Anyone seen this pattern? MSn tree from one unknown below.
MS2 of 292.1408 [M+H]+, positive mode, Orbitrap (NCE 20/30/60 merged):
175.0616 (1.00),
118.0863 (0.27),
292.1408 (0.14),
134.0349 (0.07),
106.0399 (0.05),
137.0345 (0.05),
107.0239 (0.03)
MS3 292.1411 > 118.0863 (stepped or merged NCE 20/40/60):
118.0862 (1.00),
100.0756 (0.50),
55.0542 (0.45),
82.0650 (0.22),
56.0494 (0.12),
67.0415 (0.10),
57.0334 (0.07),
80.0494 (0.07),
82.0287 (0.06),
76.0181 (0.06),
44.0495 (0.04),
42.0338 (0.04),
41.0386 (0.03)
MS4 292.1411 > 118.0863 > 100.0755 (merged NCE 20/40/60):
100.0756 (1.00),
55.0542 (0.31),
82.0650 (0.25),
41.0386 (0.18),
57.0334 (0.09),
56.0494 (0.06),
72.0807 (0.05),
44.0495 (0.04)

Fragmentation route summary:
C13H18N5O3+ -(C8H6N4O)-> C5H12NO2+ -(H2O)-> C5H10NO+
1. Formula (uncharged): C13H17N5O3
2. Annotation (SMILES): Cc1nc2ccc(NC(=O)N3CC(O)CC3CO)cn2n1
3. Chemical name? (2S,4S)-4-hydroxy-2-(hydroxymethyl)-N-{2-methyl-[1,2,4]triazolo[1,5-a]pyridin-6-yl}pyrrolidine-1-carboxamide
